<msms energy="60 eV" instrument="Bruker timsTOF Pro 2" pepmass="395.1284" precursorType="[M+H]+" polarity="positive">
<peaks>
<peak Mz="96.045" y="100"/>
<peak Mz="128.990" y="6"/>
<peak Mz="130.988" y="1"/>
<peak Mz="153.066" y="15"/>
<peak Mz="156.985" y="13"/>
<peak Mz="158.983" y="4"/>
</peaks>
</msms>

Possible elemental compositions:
C18H20ClFN4O3 (+0.8 ppm), C13H28FO8PS (-3.9 ppm), C11H25ClFN4O6P (+6.8 ppm), C11H19FN8O5S (+7.1 ppm), C12H27FN2O7S2 (-8.2 ppm); 174 CHNOPSFCl formulas within 10 ppm
Empirical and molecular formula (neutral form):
C18H20ClFN4O3
What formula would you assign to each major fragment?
156.985 C7H3ClFO+, 153.066 C7H9N2O2+, 128.990 C6H3ClF+, 96.045 C5H6NO+
Which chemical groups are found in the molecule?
amide, secondary amine, benzene ring, pyrrolidine, pyrimidine, aryl fluoride, aryl chloride
Any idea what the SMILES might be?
Cn1cc(CN(C(=O)c2ccc(F)cc2Cl)C2CCNC2)c(=O)n(C)c1=O
